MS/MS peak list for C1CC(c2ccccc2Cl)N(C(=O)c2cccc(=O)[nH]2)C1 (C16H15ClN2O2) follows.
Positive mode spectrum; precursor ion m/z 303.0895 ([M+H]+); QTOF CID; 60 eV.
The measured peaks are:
#M/Z | I(rel) | ion
66.035 | 15 | C4H4N+
89.040 | 10 | C7H5+
94.029 | 92 | C5H4NO+
99.000 | 6 | 
101.039 | 3 | C8H5+
102.047 | 3 | C8H6+
115.055 | 70 | C9H7+
122.024 | 3 | C6H4NO2+
125.016 | 79 | C7H6Cl+
127.055 | 23 | C10H7+
128.063 | 65 | C10H8+
129.070 | 100 | C10H9+
